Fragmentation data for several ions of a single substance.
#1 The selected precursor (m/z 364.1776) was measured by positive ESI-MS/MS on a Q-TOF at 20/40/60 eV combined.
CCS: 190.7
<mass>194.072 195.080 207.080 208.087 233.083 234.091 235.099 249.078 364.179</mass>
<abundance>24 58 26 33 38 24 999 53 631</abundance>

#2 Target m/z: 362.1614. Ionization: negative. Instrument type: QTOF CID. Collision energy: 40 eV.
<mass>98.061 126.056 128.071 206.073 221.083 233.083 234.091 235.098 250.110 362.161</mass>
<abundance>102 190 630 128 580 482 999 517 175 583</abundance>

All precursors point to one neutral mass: 363.1703 from 364.1776 as [M+H]+, 363.1687 from 362.1614 as [M-H]-.
- Write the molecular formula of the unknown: C20H21N5O2
- Major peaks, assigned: from the [M-H]- precursor, 235.098 C14H11N4-; 233.083 C14H9N4-; 221.083 C13H9N4-; 128.071 C6H10NO2-; 126.056 C6H8NO2-
- SMILES: Cc1cc(NCC2(C(N)=O)CCOCC2)n2c(nc3ccccc32)c1C#N
